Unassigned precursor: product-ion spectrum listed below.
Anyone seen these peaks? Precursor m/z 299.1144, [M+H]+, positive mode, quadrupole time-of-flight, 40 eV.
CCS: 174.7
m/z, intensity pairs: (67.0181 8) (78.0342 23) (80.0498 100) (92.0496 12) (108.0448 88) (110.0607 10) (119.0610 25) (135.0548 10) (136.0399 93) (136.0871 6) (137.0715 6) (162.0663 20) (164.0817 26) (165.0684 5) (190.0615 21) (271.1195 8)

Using [M+H]+, the arithmetic 299.1144 - 1.0073 gives 298.1071 Da for M.
We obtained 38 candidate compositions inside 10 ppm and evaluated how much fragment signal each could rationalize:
C15H14N4O3 +1.8 ppm, 100%
C12H15FN4O4 -2.0 ppm, 100%
C13H19N2O4P -3.8 ppm, 99%
C10H15ClN8O +4.7 ppm, 100%
C9H15N8O2P +5.3 ppm, 100%
Rather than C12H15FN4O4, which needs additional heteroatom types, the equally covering C15H14N4O3 is selected (+1.8 ppm, RDBE 11).
Observed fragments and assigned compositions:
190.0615 C9H8N3O2+, loss of C6H7NO
164.0817 C8H10N3O+, loss of C7H5NO2
136.0399 C7H6NO2+, loss of C8H9N3O
119.0610 C7H7N2+, loss of C8H8N2O3
108.0448 C6H6NO+, loss of C9H9N3O2
80.0498 C5H6N+, loss of C10H9N3O3
78.0342 C5H4N+, loss of C10H11N3O3
Substructure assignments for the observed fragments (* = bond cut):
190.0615 *C(=O)Nc1cc(-c2ccco2)nn1C
164.0817 *Nc1cc(-c2ccco2)nn1C
136.0399 *C(=O)c1ccn(C)c(=O)c1
108.0448 *c1ccn(C)c(=O)c1
These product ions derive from O=c1cc(C(=O)Nc2cc(-c3ccco3)nn2C)ccn1C, molecular formula C15H14N4O3.
